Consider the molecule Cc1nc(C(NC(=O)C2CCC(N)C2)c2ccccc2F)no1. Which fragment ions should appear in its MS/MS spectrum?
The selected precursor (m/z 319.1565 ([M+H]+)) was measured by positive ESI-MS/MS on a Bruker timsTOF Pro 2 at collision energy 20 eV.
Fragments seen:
112.0765 19 C6H10NO+
124.0566 6 C7H7FN+
191.0622 100 C10H8FN2O+
208.0886 26 C10H11FN3O+
319.1567 36 C16H20FN4O2+
Ion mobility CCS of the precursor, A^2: 179.7
